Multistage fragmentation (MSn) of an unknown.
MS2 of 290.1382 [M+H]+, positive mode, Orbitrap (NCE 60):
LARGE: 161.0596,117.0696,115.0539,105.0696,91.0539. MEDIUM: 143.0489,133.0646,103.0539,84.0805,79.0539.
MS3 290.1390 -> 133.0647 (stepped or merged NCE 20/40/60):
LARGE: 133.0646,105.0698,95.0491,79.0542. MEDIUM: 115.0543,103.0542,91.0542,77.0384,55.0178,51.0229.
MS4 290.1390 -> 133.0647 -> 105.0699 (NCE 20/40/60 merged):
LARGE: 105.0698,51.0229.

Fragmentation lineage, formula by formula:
C16H20NO4+ -(C7H11NO3)-> C9H9O+ -(CO)-> C8H9+
Question: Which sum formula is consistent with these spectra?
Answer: C16H19NO4
Question: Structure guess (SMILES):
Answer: O=C(O)C1CCCCN1C(=O)c1cccc2c1COCC2
